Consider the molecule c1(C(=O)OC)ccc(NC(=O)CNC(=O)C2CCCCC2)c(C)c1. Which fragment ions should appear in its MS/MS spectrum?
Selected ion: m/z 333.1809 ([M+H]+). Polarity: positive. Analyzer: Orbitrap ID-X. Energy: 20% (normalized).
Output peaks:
83.0855;12 C6H11+, 111.0804;9 C7H11O+, 112.1120;28 C7H14N+, 140.1069;11 C8H14NO+, 168.1019;100 C9H14NO2+
